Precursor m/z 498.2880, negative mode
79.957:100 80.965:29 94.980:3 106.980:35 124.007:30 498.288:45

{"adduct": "[M-H]-", "formula": "C26H45NO6S", "fragments": "124.007 C2H6NO3S-; 106.980 C2H3O3S-; 79.957 O3S-", "np_class": "Terpenoids / Steroids / Cholane steroids", "smiles": "CC(CCC(=O)NCCS(=O)(=O)O)C1CCC2C3C(O)CC4CC(O)CCC4(C)C3CCC12C", "main_family": "Hominidae", "instrument": "Orbitrap ID-X", "collision_energy": "merged NCE 20/60/75"}
